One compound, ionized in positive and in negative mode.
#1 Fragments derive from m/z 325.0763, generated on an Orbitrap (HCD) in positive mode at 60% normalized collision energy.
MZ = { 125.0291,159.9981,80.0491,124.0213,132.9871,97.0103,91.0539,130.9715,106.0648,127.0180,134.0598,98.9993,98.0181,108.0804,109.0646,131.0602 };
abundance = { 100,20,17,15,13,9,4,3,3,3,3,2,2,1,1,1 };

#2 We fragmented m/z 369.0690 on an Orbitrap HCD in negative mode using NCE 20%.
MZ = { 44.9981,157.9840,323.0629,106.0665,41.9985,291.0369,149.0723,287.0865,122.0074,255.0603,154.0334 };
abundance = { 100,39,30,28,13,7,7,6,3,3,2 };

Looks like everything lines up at 324.0690 from 325.0763 as [M+H]+; 324.0708 from 369.0690 as [M+HCOO]- neutral.
1. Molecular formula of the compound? C15H17ClN2O2S
2. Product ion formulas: from the [M+HCOO]- precursor, 323.0629 C15H16ClN2O2S-, 291.0369 C14H12ClN2OS-, 157.9840 C6H5ClNS-, 106.0665 C7H8N-, 41.9985 CNO-
3. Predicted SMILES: COC(CNC(=O)Nc1ccccc1C)c1ccc(Cl)s1
